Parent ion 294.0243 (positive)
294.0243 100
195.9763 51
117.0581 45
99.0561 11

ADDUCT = [M+H-H2O]+
NEUTRAL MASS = 311.0269
FORMULA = C12H14BrN3O2
FRAGMENTS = 195.9763 C8H7BrN+; 117.0581 C8H7N+; 99.0561 C4H7N2O+
SMILES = CCc1nnc(CNc2cc(Br)ccc2CO)o1
INSTRUMENT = Bruker timsTOF Pro 2
COLLISION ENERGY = 20 eV
CCS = 155.9
